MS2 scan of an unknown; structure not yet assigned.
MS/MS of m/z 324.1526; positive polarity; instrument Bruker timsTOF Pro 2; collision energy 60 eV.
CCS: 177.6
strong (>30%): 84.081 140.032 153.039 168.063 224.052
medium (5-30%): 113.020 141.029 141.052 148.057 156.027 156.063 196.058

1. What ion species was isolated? [M+H]+
2. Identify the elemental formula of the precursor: C16H20F2N3O2+
3. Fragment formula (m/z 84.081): C5H10N+
4. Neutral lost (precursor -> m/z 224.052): C5H12N2
5. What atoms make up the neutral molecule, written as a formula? C16H19F2N3O2
6. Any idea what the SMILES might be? c1c(F)cc(F)cc1N1CCC(C(=O)N2CCCC(N)C2)C1=O
